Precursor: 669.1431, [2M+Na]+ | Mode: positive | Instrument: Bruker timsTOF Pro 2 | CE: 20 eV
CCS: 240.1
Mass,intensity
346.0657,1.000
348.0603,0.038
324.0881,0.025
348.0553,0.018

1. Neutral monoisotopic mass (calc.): 323.0762
2. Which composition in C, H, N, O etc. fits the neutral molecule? C14H17N3O2S2
